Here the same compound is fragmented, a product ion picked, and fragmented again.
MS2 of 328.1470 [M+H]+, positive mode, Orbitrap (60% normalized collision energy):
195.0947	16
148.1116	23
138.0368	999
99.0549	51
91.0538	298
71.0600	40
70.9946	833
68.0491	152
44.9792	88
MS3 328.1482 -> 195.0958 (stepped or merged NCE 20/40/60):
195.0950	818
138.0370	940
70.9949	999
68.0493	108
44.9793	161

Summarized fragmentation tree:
C18H22N3OS+ -(C8H7NO)-> C10H15N2S+
Formula:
C18H21N3OS
Deduced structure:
O=C1CN(Cc2csc(C3CC3)n2)CCN1Cc1ccccc1
